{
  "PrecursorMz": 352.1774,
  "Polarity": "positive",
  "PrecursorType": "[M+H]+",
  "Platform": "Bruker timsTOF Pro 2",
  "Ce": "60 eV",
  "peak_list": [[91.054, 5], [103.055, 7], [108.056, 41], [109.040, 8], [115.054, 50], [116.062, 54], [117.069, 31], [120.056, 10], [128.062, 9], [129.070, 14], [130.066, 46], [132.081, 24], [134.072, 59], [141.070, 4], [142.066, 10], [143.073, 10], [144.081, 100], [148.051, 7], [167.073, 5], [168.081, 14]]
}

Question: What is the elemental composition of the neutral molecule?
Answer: C19H21N5O2
Question: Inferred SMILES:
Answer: CNC(=O)C1Cc2ccccc2CN1Cc1cc(-c2cnn(C)c2)no1
